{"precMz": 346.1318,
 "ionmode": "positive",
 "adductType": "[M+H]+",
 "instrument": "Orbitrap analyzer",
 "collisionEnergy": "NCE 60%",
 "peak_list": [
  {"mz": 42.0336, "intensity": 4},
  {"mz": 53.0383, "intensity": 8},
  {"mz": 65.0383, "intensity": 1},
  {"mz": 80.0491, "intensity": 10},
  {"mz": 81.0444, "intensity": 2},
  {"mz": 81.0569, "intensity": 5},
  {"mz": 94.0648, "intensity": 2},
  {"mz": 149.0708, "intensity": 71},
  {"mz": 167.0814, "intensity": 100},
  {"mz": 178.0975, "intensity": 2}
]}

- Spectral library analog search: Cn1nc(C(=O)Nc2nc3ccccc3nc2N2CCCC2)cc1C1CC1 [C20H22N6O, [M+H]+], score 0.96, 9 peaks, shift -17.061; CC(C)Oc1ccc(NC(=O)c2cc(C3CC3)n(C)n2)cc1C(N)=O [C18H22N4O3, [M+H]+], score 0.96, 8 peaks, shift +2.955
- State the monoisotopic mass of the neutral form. 345.1244
- Molecular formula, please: C18H20ClN3O2
- Compound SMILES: c1(OC2CCN(C(=O)c3cc(C4CC4)n(C)n3)C2)ccccc1Cl
